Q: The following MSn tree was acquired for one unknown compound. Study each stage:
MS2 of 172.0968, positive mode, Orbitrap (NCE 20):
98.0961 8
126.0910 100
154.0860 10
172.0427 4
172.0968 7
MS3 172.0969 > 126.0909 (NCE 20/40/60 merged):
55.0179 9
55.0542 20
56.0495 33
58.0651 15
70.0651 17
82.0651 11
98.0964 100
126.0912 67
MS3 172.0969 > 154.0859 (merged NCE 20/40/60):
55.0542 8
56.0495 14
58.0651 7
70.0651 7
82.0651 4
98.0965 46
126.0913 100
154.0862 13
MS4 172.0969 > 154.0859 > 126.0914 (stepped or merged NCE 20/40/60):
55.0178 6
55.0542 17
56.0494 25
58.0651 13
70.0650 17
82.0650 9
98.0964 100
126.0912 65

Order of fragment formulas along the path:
C8H14NO3+ -(CH2O2)-> C7H12NO+
C8H14NO3+ -(H2O)-> C8H12NO2+ -(CO)-> C7H12NO+
- Selected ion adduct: [M+H]+
- Formula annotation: C8H13NO3
- Elucidated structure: CC(C(=O)O)N1CCCCC1=O
- What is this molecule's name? 2-(2-oxopiperidin-1-yl)propanoic acid
